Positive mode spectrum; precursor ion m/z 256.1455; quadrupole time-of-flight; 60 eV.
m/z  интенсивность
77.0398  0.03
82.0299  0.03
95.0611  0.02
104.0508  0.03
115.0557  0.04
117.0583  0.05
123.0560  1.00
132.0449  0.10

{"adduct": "[M+H]+", "formula": "C15H17N3O", "precursor_ion": "C15H18N3O+", "fragments": "132.0449 C8H6NO+; 123.0560 C6H7N2O+; 117.0583 C8H7N+", "rdbe": "9", "smiles": "Cc1c(C(=O)N2CCCc3ccccc32)cnn1C"}
